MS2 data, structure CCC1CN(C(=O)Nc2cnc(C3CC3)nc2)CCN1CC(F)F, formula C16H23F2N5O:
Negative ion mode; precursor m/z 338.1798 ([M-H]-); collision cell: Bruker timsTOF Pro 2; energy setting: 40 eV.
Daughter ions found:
# +++ [> 30 %]
134.073 [C7H8N3-] 160.052 [C8H6N3O-] 338.178 [C16H22F2N5O-]
# ++ [5–30 %]
82.067 [C5H8N-] 92.015 119.011 [C5HN3O-] 137.107 [C8H13N2-]
# + [≤ 5 %]
119.024 [C6H3N2O-] 134.036 [C6H4N3O-] 162.069 [C8H8N3O-] 170.003 183.012
CCS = 196.6
